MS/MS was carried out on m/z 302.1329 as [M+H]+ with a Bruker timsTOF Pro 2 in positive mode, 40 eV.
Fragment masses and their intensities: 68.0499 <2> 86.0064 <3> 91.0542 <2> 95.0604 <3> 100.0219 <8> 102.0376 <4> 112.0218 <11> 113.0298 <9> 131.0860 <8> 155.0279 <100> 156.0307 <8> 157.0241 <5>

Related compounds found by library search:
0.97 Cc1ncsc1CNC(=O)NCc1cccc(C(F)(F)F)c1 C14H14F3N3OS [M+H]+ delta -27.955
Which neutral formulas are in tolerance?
C16H19N3OS (+2.5 ppm), C8H18ClF2N7O (+8.9 ppm), C10H24ClN3O3S (+9.7 ppm); 33 CHNOPSFCl formulas within 10 ppm
So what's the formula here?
C16H19N3OS
Any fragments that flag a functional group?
91.0542 = benzyl/tropylium
Name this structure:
3-[(4-methyl-1,3-thiazol-5-yl)methyl]-1-(1,2,3,4-tetrahydronaphthalen-2-yl)urea
2D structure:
c12ccccc1CC(NC(=O)NCc1scnc1C)CC2
